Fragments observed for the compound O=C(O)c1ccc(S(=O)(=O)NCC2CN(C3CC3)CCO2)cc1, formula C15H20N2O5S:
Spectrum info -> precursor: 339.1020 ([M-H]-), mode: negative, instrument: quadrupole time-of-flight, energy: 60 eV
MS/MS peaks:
| m/z | rel. int. | ion |
|---|---|---|
| 63.961 | 15 | O2S- |
| 76.031 | 13 | C6H4- |
| 77.038 | 22 | C6H5- |
| 78.973 | 6 | HNO2S- |
| 79.981 | 5 | H2NO2S- |
| 92.049 | 67 | C6H6N- |
| 93.034 | 21 | C6H5O- |
| 136.041 | 2 |  |
| 139.993 | 12 | C6H4O2S- |
| 141.002 | 100 | C6H5O2S- |
| 156.012 | 66 | C6H6NO2S- |
| 255.081 | 9 | C11H15N2O3S- |
Collision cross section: 186.6
